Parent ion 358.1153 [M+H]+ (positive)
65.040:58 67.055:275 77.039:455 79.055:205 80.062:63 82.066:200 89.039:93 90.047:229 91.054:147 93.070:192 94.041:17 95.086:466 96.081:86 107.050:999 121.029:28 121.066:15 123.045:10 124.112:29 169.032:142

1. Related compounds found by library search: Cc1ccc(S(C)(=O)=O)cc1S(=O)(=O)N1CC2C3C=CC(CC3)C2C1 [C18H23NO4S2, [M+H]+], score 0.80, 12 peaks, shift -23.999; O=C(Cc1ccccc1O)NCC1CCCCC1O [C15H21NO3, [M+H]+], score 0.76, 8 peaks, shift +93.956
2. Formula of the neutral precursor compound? C16H23NO4S2
3. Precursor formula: C16H24NO4S2+
4. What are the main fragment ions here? 95.086 C7H11+, 90.047 C7H6+, 79.055 C6H7+, 77.039 C6H5+, 67.055 C5H7+
5. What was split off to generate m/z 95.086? C9H13NO4S2
6. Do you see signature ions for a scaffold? 77.039 = phenyl
7. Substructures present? sulfone; sulfonamide; benzene ring
8. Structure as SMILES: Cc1ccc(S(C)(=O)=O)cc1S(=O)(=O)N(C)CC1CC=CCC1
9. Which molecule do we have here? N-[(cyclohex-3-en-1-yl)methyl]-5-methanesulfonyl-N,2-dimethylbenzene-1-sulfonamide
10. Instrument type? Bruker timsTOF Pro 2
11. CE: 60 eV
